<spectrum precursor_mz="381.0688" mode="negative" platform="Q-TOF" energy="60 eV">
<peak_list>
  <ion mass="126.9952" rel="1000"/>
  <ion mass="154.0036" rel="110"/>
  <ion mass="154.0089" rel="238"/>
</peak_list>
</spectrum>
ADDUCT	[M+HCOO]-
NEUTRAL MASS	336.0699
FORMULA	C16H17ClN2O2S
PRECURSOR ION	C17H18ClN2O4S-
FRAGMENTS	126.9952 C6H4ClO-
NAME	1-(8-chloro-2,3,4,5-tetrahydro-1-benzoxepin-5-yl)-3-[(thiophen-3-yl)methyl]urea
SMILES	O=C(NCc1ccsc1)NC1CCCOc2cc(Cl)ccc21
